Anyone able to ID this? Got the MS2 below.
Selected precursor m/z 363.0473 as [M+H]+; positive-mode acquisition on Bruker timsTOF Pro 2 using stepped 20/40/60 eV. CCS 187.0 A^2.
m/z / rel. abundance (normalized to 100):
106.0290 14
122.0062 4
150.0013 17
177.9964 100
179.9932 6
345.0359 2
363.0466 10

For [M+H]+ the neutral molecule weighs 363.0473 - 1.0073 = 362.0400.
165 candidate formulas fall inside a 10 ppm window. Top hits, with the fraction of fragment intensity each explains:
C14H8F2N6O2S +0.8 ppm, 100%
C10H13F3N2O7S +1.3 ppm, 100%
C10H11ClF4N4O4 -1.3 ppm, 100%
C16H14N2O4S2 +1.4 ppm, 100%
C13H15FN2O5S2 -1.7 ppm, 100%
Rather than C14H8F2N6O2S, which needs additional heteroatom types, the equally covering C16H14N2O4S2 is selected (+1.4 ppm, RDBE 11).
Key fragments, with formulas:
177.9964 C8H4NO2S+, loss of C8H11NO2S
150.0013 C7H4NOS+, loss of C9H11NO3S
122.0062 C6H4NS+, loss of C10H11NO4S
Confirmed: Cc1cc(NC(=O)c2csc(-c3ccoc3)n2)ccc1S(C)(=O)=O (C16H14N2O4S2).
Heads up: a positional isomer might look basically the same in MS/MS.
